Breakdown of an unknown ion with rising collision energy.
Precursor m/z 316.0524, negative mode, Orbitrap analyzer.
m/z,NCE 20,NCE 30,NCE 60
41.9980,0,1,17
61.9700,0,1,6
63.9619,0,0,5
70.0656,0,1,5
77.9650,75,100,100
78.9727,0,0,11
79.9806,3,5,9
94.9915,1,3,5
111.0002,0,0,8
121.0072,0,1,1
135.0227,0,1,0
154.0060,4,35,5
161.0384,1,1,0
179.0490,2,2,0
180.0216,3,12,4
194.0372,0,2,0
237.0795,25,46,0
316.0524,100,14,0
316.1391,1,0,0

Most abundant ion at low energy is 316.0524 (C12H15ClN3O3S-); at high energy it is 77.9650 (NO2S-).
ADDUCT	[M-H]-
FRAGMENTS	237.0795 C12H14ClN2O-, 180.0216 C9H7ClNO-, 154.0060 C7H5ClNO-, 78.9727 HNO2S-, 77.9650 NO2S-, 41.9980 CNO-
FORMULA	C12H16ClN3O3S
SMILES	NS(=O)(=O)N1CCCN(C(=O)c2ccc(Cl)cc2)CC1
